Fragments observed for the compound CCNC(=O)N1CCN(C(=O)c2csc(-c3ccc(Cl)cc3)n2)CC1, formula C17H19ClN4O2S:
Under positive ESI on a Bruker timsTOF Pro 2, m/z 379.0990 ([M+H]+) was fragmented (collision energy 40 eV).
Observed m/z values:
S [> 30 %]: 221.978 [C10H5ClNOS+]; 265.020 [C12H10ClN2OS+]. M [5–30 %]: 193.983 [C9H5ClNS+]; 220.994 [C10H6ClN2S+]; 239.989; 308.063 [C14H15ClN3OS+]. W [≤ 5 %]: 290.052 [C14H13ClN3S+].
Collision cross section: 184.1
